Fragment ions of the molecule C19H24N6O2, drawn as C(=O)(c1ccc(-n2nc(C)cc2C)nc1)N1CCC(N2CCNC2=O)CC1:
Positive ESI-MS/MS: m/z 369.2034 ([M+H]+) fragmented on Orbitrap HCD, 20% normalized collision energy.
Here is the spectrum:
{"peak_list": {"200.082": 100, "369.202": 82, "223.105": 30, "152.118": 5, "179.118": 3}}
